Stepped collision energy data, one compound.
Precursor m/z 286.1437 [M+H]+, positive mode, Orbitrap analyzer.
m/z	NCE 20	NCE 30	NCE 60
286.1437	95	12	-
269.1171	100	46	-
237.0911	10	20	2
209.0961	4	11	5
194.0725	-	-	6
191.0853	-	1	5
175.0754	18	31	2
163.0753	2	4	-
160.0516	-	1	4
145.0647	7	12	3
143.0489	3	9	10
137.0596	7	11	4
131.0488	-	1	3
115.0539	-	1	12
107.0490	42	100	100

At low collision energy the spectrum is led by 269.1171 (C17H17O3+); at high energy, 107.0490 (C7H7O+) takes over.
FRAGMENTS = 269.1171 C17H17O3+, 237.0911 C16H13O2+, 209.0961 C15H13O+, 175.0754 C11H11O2+, 145.0647 C10H9O+, 137.0596 C8H9O2+, 115.0539 C9H7+, 107.0490 C7H7O+
FORMULA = C17H19NO3
NAME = Coclaurine
SMILES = COc1cc2c(cc1O)C(Cc1ccc(O)cc1)NCC2
